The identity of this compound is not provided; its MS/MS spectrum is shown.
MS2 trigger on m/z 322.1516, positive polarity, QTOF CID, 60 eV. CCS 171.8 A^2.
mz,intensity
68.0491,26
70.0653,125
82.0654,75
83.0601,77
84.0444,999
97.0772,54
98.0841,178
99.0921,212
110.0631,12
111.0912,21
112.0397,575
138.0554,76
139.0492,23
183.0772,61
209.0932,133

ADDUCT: [M+H]+
FORMULA: C14H19N5O4
SMILES: Cc1nc(CN2CCN(C(=O)CN3C(=O)CCC3=O)CC2)no1
NAME: 1-(2-{4-[(5-methyl-1,2,4-oxadiazol-3-yl)methyl]piperazin-1-yl}-2-oxoethyl)pyrrolidine-2,5-dione
